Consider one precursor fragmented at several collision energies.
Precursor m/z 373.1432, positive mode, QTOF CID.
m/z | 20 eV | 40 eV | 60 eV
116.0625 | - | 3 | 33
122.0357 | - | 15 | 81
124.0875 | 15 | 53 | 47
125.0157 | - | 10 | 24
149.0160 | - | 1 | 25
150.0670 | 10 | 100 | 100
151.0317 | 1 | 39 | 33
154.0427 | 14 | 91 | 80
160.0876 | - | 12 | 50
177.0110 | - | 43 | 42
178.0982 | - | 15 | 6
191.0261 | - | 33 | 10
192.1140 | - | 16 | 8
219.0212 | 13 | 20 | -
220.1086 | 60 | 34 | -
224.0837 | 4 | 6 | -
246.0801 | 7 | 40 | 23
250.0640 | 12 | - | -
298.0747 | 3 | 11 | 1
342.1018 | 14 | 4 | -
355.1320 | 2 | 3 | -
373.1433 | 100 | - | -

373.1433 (C19H22ClN4O2+) dominates at low energy and 150.0670 (C7H8N3O+) at high energy.
Adduct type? [M+H]+. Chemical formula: C19H21ClN4O2. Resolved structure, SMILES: CN1C(=O)CCC(C(=O)Nc2cc3n(n2)CCC3)C1c1cccc(Cl)c1.
